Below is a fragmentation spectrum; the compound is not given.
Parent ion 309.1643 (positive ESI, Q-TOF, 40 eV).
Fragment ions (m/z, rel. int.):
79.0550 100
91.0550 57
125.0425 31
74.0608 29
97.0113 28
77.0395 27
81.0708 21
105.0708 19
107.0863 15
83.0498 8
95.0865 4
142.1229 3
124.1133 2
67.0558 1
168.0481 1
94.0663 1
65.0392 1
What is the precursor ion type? [M+H]+
Calculated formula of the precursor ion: C16H25N2O2S+
Annotate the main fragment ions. 125.0425 C7H9S+, 105.0708 C8H9+, 97.0113 C5H5S+, 91.0550 C7H7+, 81.0708 C6H9+, 79.0550 C6H7+, 77.0395 C6H5+, 74.0608 C3H8NO+
What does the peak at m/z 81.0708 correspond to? C6H9+
Which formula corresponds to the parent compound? C16H24N2O2S
2D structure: CC(CNC(=O)NC1CCOC(C2CC2)C1)c1ccsc1
Compound: 1-(2-cyclopropyloxan-4-yl)-3-[2-(thiophen-3-yl)propyl]urea
